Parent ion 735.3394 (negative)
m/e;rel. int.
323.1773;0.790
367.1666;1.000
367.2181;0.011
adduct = [2M-H]-
formula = C21H24N2O4
precursor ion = C42H47N4O8-
fragments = 367.1666 C21H23N2O4-, 323.1773 C20H23N2O2-
smiles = CC1(C(=O)Nc2ccc(O)c(C(=O)O)c2)CCN(Cc2ccccc2)CC1
instrument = Bruker timsTOF Pro 2
collision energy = 60 eV
ccs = 277.1
